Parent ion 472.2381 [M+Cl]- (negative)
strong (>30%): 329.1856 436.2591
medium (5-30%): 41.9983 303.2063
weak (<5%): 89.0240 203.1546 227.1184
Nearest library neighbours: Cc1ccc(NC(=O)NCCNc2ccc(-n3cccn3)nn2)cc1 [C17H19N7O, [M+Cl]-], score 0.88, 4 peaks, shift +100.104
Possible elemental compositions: C26H35N3O3 (+2.0 ppm), C24H32FN7 (-3.7 ppm), C21H36ClN7O (+3.9 ppm); 32 CHNOPSFCl formulas within 5 ppm
What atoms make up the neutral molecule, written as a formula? C26H35N3O3
Fragmentation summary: 436.2591 C26H34N3O3-, 329.1856 C19H25N2O3-, 303.2063 C18H27N2O2-, 227.1184 C14H15N2O-, 203.1546 C13H19N2-, 41.9983 CNO-
Are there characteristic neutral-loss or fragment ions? 41.9983 = cyanate
Chemical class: Benzene and substituted derivatives / N-phenylureas
Predicted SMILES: Cc1ccc(NC(=O)Nc2cc(C3CC3C(=O)O)ccc2N(CC(C)C)CC(C)C)cc1
Exam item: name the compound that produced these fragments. IDO-IN-4
Instrument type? Orbitrap ID-X, MSn scans merged into one pseudo-MS2
Energy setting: stepped or merged NCE 15/20/40/60
